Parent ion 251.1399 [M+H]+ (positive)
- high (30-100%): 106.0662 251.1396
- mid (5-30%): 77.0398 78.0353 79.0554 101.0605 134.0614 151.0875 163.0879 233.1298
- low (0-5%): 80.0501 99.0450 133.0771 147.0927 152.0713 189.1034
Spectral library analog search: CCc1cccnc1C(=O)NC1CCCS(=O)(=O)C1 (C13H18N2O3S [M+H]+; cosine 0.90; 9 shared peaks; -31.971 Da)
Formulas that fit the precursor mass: C11H23O4P (-3.1 ppm), C13H18N2O3 (+3.5 ppm), C11H15FN6 (-6.4 ppm), C13H18F4 (-7.4 ppm), C7H19N6O2P (+7.6 ppm); 10 CHNOPSFCl formulas within 10 ppm
Which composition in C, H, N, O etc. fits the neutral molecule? C13H18N2O3
Fragment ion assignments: 233.1298 C13H17N2O2+, 134.0614 C8H8NO+, 106.0662 C7H8N+
What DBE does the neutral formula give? 6
Report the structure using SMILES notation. CCc1cccnc1C(=O)NCC1COCCO1
Instrument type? Bruker timsTOF Pro 2
Which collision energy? 20/40/60 eV combined
Collision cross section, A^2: 156.6
